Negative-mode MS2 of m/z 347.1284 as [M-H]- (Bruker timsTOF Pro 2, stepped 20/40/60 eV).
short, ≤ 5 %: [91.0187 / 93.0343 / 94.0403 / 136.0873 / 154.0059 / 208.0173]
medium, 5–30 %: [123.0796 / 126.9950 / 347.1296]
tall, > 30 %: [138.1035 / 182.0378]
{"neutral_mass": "348.1353", "formula": "C17H21ClN4O2", "fragments": "182.0378 C9H9ClNO-, 138.1035 C7H12N3-, 126.9950 C6H4ClO-", "rdbe": "9", "smiles": "CCCc1cc(NC(=O)NC2CCOc3c(Cl)cccc32)n(C)n1"}
